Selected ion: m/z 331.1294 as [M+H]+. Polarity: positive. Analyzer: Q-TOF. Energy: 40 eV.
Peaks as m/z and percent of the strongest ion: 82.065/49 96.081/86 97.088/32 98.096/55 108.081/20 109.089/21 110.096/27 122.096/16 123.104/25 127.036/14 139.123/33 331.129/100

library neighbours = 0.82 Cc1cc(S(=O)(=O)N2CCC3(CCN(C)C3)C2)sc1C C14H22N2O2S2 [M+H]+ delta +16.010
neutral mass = 330.1214
candidate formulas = C14H19FN2O6 (-1.8 ppm), C15H20F2N2O2S (+2.3 ppm), C20H17F3O (-3.1 ppm), C12H19ClF4N4 (-4.0 ppm); 64 CHNOPSFCl formulas within 10 ppm
formula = C15H20F2N2O2S
fragments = 98.096 C6H12N+; 96.081 C6H10N+; 82.065 C5H8N+
name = 2-[4-(difluoromethyl)benzenesulfonyl]-7-methyl-2,7-diazaspiro[4.4]nonane
smiles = CN1CCC2(CCN(S(=O)(=O)c3ccc(C(F)F)cc3)C2)C1
